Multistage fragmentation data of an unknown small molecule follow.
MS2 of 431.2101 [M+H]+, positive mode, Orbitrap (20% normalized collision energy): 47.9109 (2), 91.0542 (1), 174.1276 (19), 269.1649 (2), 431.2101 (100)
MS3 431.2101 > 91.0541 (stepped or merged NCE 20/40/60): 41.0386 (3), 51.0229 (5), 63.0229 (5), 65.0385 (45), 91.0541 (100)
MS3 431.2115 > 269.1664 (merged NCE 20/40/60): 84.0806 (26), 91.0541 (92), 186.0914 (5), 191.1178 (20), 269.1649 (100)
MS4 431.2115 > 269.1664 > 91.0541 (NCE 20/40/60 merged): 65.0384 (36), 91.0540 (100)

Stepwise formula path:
C22H31N4O3S+ -(C15H24N4O3S)-> C7H7+
{"formula": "C22H30N4O3S", "name": "N-(1-BENZYLPIPERIDIN-4-YL)-2-ETHYL-1-OXO-1H,2H,3H,4H,5H-PYRROLO[1,2-A][1,4]DIAZEPINE-8-SULFONAMIDE", "smiles": "O=C1c2cc(S(=O)(=O)NC3CCN(Cc4ccccc4)CC3)cn2CCCN1CC"}
